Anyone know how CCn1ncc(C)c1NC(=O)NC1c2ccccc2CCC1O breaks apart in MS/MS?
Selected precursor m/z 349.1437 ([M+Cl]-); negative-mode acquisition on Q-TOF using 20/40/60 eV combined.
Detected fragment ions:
313.1679:37[C17H21N4O2-] 188.0719:100[C11H10NO2-] 160.0758:3[C10H10NO-] 124.0887:9[C6H10N3-] 96.0563:13[C4H6N3-]
